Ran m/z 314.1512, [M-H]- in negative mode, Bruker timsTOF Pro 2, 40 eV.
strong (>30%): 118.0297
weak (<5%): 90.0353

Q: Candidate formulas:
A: C17H21N3O3 (+0.6 ppm), C15H18FN7 (-7.3 ppm), C13H17N9O (+9.1 ppm); 34 CHNOPSFCl formulas within 10 ppm
Q: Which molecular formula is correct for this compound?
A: C17H21N3O3
Q: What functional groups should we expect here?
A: amide; benzene ring
Q: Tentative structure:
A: CC(=O)NC(CC1CCC1)C(=O)NCc1noc2ccccc12
